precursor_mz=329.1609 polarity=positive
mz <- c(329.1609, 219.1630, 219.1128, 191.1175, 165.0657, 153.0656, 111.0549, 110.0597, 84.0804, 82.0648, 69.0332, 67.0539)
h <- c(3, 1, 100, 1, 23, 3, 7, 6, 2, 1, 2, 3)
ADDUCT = [M+H]+
CANDIDATE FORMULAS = C17H20N4O3 (+0.3 ppm), C9H22ClFN8O2 (-0.6 ppm), C10H26ClN6O2P (-2.2 ppm); 24 CHNOPSFCl formulas within 5 ppm
FORMULA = C17H20N4O3
GROUPS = amide, piperidine
SMILES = Cc1ccc(OC2CCN(C(=O)c3cc(C4CC4)on3)CC2)nn1
INSTRUMENT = Orbitrap ID-X
COLLISION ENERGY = NCE 15
